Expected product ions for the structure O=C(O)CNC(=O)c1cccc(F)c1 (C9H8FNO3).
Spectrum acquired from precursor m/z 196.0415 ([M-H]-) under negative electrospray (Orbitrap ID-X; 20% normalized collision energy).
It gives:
* m=93.0341;h=48
* m=95.0297;h=834
* m=139.0195;h=47
* m=152.0510;h=999
* m=196.0407;h=298
